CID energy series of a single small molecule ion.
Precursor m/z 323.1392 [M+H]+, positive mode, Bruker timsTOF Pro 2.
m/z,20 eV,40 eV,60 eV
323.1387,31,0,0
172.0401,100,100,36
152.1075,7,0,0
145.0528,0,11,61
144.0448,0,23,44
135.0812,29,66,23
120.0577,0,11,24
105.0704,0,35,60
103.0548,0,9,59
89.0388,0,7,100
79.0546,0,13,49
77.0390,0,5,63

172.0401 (C10H6NO2+) is most intense at low collision energy but is overtaken by 89.0388 (C7H5+) at high collision energy.
- Fragment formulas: 172.0401 C10H6NO2+, 145.0528 C9H7NO+, 144.0448 C9H6NO+, 135.0812 C9H11O+, 120.0577 C8H8O+, 105.0704 C8H9+, 103.0548 C8H7+, 89.0388 C7H5+
- Empirical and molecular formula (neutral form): C19H18N2O3
- Can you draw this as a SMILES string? C(Cc1ccc(OC)cc1)NC(=O)c1c[nH]c(=O)c2ccccc12
